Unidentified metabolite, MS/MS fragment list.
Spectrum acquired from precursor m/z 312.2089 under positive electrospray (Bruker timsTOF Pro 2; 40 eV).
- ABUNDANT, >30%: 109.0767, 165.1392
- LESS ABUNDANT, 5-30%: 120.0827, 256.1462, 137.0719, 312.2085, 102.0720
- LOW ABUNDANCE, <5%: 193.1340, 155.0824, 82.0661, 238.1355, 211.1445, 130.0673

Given [M+H]+, one obtains M = 312.2089 - 1.0073 = 311.2016 Da.
For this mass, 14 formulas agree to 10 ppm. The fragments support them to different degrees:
C13H27F2N3O3 -1.4 ppm, 95%
C16H26FN3O2 +2.3 ppm, 100%
C9H23F2N9O +7.3 ppm, 93%
Assigned: C16H26FN3O2; ppm error +2.3; rings + double bonds 5.
Explaining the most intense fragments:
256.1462 C12H19FN3O2+, loss of butene (C4H8)
193.1340 C11H17N2O+, loss of C5H10FNO
120.0827 C5H11FNO+, loss of C11H16N2O
102.0720 C5H9FN+, loss of C11H18N2O2
Structural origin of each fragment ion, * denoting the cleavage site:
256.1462 *n1nc(C)c(CC(=O)N2CC(F)CC2CO)c1C
193.1340 *C(=O)Cc1c(C)nn(CC(C)C)c1C
120.0827 *N1CC(F)CC1CO
102.0720 *CC1CC(F)CN1*
Our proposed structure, Cc1nn(CC(C)C)c(C)c1CC(=O)N1CC(F)CC1CO, matches the formula C16H26FN3O2.
